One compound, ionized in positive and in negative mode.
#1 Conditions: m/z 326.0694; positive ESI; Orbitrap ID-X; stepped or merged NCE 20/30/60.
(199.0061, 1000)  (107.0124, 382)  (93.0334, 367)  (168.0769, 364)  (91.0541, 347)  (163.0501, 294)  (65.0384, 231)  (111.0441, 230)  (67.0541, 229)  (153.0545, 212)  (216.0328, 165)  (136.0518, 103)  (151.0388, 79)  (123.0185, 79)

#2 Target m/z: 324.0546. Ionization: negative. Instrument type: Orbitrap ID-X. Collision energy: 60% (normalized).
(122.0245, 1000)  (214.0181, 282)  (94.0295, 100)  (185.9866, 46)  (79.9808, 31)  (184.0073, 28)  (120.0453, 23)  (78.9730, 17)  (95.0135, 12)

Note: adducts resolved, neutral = 325.0621 from 326.0694 as [M+H]+, 325.0619 from 324.0546 as [M-H]-.
1. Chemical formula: C14H15NO6S
2. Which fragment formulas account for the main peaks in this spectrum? from the [M-H]- precursor, 214.0181 C8H8NO4S-; 185.9866 C6H4NO4S-; 94.0295 C5H4NO-; 79.9808 H2NO2S-
3. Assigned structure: O=C(O)C1C=CC(NS(=O)(=O)c2ccc3c(c2)OCCO3)C1
